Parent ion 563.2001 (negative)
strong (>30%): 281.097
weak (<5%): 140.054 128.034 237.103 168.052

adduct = [2M-H]-
neutral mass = 282.1038
formula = C13H18N2O3S
precursor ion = C26H35N4O6S2-
fragments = 281.097 C13H17N2O3S-, 140.054 C7H10NS-, 128.034 C5H6NO3-
smiles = C(CNC(=O)C1CC1C(=O)O)c1csc(C(C)C)n1
instrument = Bruker timsTOF Pro 2
collision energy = 40 eV
ccs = 231.7
